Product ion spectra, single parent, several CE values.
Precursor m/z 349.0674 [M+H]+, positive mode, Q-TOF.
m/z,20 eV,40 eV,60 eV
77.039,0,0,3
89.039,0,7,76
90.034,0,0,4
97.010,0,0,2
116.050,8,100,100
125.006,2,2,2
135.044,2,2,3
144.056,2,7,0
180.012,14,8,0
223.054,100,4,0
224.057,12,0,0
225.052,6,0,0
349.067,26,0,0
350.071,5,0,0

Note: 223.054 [C10H11N2O2S+] is the top peak at low CE, replaced by 116.050 [C8H6N+] once the energy is high.
Main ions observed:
223.054 C10H11N2O2S+; 180.012 C8H6NO2S+; 116.050 C8H6N+; 89.039 C7H5+
What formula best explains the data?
C16H16N2O3S2
Structure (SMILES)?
c1ccccc1S(=O)CCNS(=O)(=O)c1ccc(C#N)cc1C
